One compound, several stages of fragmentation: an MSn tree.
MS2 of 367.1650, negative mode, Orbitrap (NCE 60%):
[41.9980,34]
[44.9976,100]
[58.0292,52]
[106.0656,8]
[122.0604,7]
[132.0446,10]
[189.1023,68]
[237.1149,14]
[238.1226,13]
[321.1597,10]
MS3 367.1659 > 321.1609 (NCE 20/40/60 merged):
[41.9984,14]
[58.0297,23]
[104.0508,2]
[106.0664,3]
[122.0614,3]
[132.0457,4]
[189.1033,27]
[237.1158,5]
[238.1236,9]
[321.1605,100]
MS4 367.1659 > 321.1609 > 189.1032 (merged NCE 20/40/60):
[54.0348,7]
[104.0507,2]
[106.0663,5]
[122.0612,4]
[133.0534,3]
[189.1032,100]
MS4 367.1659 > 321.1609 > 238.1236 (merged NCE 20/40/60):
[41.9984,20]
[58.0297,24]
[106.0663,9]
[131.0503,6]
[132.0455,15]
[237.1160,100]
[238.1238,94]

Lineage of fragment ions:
C21H23N2O4- -(CH2O2)-> C20H21N2O2- -(C9H8O)-> C11H13N2O-
C21H23N2O4- -(CH2O2)-> C20H21N2O2- -(C4H5NO)-> C16H16NO-
Adduct: [M+HCOO]-
Formula: C20H22N2O2
Smiles: O=C(CCc1ccccc1)Nc1ccc(CC(=O)NC2CC2)cc1
